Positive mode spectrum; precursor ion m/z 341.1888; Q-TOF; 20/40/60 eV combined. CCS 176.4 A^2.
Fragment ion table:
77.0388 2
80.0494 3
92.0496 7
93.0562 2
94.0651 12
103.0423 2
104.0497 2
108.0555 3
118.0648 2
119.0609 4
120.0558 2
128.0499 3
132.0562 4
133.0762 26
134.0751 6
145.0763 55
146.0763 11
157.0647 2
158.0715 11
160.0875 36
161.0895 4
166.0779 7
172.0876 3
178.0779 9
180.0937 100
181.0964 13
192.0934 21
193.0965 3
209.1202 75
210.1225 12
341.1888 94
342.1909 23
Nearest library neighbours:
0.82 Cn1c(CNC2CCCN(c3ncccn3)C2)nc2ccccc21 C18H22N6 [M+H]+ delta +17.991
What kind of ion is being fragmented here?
[M+H]+
Based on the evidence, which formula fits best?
C18H21FN6
Functional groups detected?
secondary amine, benzene ring, pyrrolidine, imidazole
What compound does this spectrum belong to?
{[(2S,4S)-4-fluoro-1-(pyridazin-3-yl)pyrrolidin-2-yl]methyl}[(1-methyl-1H-1,3-benzodiazol-2-yl)methyl]amine
Annotation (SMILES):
Cn1c(CNCC2CC(F)CN2c2cccnn2)nc2ccccc21
